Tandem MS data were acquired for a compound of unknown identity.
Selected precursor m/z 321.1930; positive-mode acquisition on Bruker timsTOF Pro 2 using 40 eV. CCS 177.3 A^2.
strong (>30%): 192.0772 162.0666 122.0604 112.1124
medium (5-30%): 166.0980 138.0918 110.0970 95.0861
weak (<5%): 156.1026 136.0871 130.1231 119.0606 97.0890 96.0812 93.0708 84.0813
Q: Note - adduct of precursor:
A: [M+H]+
Q: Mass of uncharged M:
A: 320.1848
Q: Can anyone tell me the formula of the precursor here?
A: C16H25N4O3+
Q: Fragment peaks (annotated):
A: 192.0772 C9H10N3O2+, 122.0604 C7H8NO+, 112.1124 C7H14N+
Q: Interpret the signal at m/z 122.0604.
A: C7H8NO+
Q: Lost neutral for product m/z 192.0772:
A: C7H15NO
Q: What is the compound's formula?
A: C16H24N4O3
Q: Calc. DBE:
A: 7
Q: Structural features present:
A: alcohol, urea, pyrrolidine, pyrimidine
Q: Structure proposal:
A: CC(C)(O)C1CCCN1C(=O)NCc1ncc2c(n1)CCOC2
